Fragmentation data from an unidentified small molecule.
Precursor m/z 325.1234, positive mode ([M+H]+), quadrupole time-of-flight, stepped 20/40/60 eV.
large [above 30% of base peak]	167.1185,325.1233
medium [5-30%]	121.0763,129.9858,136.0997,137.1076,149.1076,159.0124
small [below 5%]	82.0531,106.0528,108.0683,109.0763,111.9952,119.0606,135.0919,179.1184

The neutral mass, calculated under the [M+H]+ assumption, is 325.1234 - 1.0073 = 324.1161 Da.
Of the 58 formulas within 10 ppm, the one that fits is C15H18ClFN4O (+2.5 ppm, RDBE 8).
Proposed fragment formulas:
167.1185 C9H15N2O+, loss of C6H4ClFN2
159.0124 C6H5ClFN2+, loss of C9H14N2O
149.1076 C9H13N2+, loss of C6H6ClFN2O
137.1076 C8H13N2+, loss of C7H6ClFN2O
121.0763 C7H9N2+, loss of C8H10ClFN2O
Possible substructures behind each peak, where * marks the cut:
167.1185 *C1CCOC1c1nccn1CC
159.0124 *CNc1ncc(Cl)cc1F
Structure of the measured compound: 5-chloro-N-{[(2R,3S)-2-(1-ethyl-1H-imidazol-2-yl)oxolan-3-yl]methyl}-3-fluoropyridin-2-amine, C15H18ClFN4O, CCn1ccnc1C1OCCC1CNc1ncc(Cl)cc1F.
